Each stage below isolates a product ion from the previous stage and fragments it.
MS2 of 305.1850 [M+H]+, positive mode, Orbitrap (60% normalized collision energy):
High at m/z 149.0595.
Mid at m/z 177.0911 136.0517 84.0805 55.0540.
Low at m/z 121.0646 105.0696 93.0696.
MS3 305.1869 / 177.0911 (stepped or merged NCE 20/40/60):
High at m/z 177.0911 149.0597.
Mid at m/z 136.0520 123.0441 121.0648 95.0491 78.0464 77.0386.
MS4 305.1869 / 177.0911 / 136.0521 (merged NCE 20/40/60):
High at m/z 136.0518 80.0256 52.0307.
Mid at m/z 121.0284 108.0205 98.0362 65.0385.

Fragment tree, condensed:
C17H25N2O3+, minus C6H12N2O gives C11H13O2+, minus C3H5 gives C8H8O2+
FORMULA	C17H24N2O3
SMILES	CCC(NC(=O)C1CCCNC1)c1ccc2c(c1)OCCO2
